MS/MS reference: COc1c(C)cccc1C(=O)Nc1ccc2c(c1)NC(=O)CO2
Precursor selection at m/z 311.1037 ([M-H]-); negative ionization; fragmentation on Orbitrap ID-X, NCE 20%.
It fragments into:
Peak: 189.0291 / 24, Peak: 268.0954 / 6, Peak: 269.0913 / 27, Peak: 311.1017 / 100
